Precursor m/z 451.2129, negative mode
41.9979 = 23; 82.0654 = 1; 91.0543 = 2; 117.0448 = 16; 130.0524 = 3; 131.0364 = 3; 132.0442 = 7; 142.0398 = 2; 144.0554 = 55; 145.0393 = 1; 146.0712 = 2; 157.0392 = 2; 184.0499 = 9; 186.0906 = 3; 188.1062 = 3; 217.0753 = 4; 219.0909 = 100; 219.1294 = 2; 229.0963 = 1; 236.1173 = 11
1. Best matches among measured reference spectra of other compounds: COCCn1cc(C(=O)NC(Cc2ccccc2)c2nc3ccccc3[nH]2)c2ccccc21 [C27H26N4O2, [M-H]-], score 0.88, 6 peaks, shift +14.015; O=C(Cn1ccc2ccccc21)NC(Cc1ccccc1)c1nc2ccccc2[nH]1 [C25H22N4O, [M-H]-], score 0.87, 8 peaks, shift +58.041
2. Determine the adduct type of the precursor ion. [M-H]-
3. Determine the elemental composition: C28H28N4O2
4. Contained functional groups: amide, lactam, benzene ring, imidazole
5. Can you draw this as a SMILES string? CC(C)C(C(=O)NC(Cc1ccccc1)c1nc2ccccc2[nH]1)N1Cc2ccccc2C1=O
6. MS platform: Orbitrap ID-X
7. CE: NCE 60%
